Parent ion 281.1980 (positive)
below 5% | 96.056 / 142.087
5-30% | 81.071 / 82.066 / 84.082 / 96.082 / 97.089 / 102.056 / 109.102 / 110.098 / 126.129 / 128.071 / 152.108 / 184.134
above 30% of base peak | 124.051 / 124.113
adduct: [M+H]+
candidate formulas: C11H25FN4O3 (-1.2 ppm), C14H24N4O2 (+2.8 ppm), C12H29N2O3P (-3.1 ppm), C11H28N4O2S (-9.2 ppm); 7 CHNOPSFCl formulas within 10 ppm
formula: C14H24N4O2
fragments: 126.129 C8H16N+, 124.113 C8H14N+, 124.051 C5H6N3O+, 109.102 C8H13+, 82.066 C5H8N+
smiles: CCCC1(COC)CCCN1C(=O)Nc1ccnn1C
instrument: Bruker timsTOF Pro 2
collision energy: 40 eV
ccs: 166.2
